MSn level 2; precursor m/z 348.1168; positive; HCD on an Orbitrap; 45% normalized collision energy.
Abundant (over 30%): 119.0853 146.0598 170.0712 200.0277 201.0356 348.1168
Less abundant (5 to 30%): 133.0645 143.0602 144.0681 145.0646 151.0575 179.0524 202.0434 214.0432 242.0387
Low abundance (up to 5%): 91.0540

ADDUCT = [M+H]+
FORMULA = C20H17N3OS
SMILES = Cc1ccc(C(=O)CSc2nnc3ccc4ccccc4n23)cc1C
